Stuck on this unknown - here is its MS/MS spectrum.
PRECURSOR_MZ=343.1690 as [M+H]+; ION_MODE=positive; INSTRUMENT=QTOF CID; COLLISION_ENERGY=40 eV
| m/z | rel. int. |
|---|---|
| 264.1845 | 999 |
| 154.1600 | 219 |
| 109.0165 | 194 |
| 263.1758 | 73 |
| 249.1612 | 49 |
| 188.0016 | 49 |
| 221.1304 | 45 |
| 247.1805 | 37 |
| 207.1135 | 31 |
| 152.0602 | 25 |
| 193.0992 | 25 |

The [M+H]+ assignment implies a neutral mass of 343.1690 - 1.0073 = 342.1617 Da.
Taking C16H26N2O4S from the 53 candidates at 10 ppm (+1.2 ppm error, RDBE 5).
Main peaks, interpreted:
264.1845 C15H24N2O2+, loss of CH3O2S
263.1758 C15H23N2O2+, loss of CH4O2S
249.1612 C14H21N2O2+, loss of C2H6O2S
154.1600 C10H20N+, loss of C6H7NO4S
109.0165 C5H3NO2+, loss of C11H24NO2S
Substructures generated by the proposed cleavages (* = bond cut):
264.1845 *Cc1nc(C(=O)N2CCC(CCC(C)C)CC2)co1
263.1758 *Cc1nc(C(=O)N2CCC(CCC(C)C)CC2)co1
249.1612 *c1nc(C(=O)N2CCC(CCC(C)C)CC2)co1
154.1600 *N1CCC(CCC(C)C)CC1
Identified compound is 1-[2-(methanesulfonylmethyl)-1,3-oxazole-4-carbonyl]-4-(3-methylbutyl)piperidine; C16H26N2O4S; CC(C)CCC1CCN(C(=O)c2coc(CS(C)(=O)=O)n2)CC1
